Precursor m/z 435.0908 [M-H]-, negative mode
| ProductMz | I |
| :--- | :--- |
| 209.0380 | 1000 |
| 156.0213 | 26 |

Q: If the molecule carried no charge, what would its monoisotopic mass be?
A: 436.0972
Q: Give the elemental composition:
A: C19H21ClN4O4S
Q: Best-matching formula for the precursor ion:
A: C19H20ClN4O4S-
Q: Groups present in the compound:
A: methoxy; aniline nitrogen; sulfonamide; urea; benzene ring; aryl chloride
Q: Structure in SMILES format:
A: COc1ccc(Cl)cc1NC(=O)NCCN1c2ccccc2N(C2CC2)S1(=O)=O
Q: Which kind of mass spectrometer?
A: Orbitrap ID-X
Q: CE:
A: 15% (normalized)
